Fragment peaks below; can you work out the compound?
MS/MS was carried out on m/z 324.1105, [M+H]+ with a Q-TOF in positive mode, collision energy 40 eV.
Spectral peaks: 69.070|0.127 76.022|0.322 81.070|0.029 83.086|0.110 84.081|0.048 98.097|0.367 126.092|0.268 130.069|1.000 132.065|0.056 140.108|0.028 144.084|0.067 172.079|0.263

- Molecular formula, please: C11H16F3N5OS
- SMILES: C1CC(C)CN(C(=O)CSc2nnnn2CC(F)(F)F)C1
- Name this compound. 1-(3-methylpiperidin-1-yl)-2-{[1-(2,2,2-trifluoroethyl)-1H-1,2,3,4-tetrazol-5-yl]sulfanyl}ethan-1-one
